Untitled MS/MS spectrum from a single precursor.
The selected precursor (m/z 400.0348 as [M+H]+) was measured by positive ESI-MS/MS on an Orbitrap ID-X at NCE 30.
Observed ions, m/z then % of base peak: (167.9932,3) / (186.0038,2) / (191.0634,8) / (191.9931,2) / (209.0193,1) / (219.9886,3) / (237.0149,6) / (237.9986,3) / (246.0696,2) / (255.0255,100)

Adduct [M+H]+ -> M = 400.0348 - 1.0073 = 399.0275 Da
Elemental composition C16H15ClFN3O2S2 (-0.8 ppm, RDBE 10), picked from 112 formulas within 5 ppm.
The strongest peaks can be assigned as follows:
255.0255 C10H11N2O2S2+, loss of C6H5ClFN
237.0149 C10H9N2OS2+, loss of C6H7ClFNO
Suggested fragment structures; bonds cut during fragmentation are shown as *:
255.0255 *S(=O)(=O)c1c(C)sc(C)c1-c1cc(C)[nH]n1
The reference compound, Cc1cc(-c2c(C)sc(C)c2S(=O)(=O)Nc2ccc(F)c(Cl)c2)n[nH]1, has the formula C16H15ClFN3O2S2.
Some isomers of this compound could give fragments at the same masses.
